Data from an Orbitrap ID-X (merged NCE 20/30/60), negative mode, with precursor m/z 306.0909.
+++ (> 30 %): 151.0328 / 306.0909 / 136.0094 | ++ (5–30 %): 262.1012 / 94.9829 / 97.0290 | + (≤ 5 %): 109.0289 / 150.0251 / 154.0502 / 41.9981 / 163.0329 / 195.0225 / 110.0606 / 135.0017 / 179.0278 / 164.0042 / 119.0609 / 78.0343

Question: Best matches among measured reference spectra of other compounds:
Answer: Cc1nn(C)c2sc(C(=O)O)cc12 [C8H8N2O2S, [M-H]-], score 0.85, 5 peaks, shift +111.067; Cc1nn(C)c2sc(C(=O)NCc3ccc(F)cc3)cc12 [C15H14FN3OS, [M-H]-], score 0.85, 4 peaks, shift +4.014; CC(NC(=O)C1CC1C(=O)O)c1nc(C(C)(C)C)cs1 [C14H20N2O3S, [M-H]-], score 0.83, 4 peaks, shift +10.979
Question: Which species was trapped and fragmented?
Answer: [M-H]-
Question: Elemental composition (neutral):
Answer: C14H17N3O3S
Question: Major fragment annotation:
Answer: 262.1012 C13H16N3OS-, 151.0328 C7H7N2S-, 136.0094 C6H4N2S-
Question: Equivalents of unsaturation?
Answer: 8
Question: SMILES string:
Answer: O=C(c1cc2c(C)nn(C)c2s1)N1CCC(CC(=O)O)C1
